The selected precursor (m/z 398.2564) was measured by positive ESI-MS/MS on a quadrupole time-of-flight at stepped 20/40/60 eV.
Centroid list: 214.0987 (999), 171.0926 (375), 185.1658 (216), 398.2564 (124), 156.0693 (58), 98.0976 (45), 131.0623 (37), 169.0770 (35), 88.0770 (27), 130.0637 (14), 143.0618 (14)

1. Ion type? [M+H]+
2. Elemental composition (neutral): C22H31N5O2
3. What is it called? N-[(1-cyclopropyl-1H-1,3-benzodiazol-2-yl)methyl]-4-methyl-4-(morpholin-4-yl)piperidine-1-carboxamide
4. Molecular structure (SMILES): CC1(N2CCOCC2)CCN(C(=O)NCc2nc3ccccc3n2C2CC2)CC1
